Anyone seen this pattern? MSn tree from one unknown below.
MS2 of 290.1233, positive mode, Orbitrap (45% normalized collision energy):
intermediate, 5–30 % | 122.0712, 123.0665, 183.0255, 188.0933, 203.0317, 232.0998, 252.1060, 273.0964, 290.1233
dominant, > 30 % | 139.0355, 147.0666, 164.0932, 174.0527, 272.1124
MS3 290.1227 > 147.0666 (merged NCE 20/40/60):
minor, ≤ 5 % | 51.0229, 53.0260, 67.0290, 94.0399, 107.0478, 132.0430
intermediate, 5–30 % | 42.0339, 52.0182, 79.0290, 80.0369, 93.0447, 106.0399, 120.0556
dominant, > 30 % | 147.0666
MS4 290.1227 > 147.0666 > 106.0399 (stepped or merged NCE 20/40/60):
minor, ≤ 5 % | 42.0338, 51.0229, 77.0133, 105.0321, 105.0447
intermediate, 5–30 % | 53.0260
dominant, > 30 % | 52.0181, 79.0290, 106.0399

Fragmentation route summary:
C11H15F3N5O+ -(C4H8F3NO)-> C7H7N4+ -(C2H3N)-> C5H4N3+
- What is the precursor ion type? [M+H]+
- Suggest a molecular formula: C11H14F3N5O
- SMILES: Cc1nc(NC(CO)CC(F)(F)F)c2cnn(C)c2n1
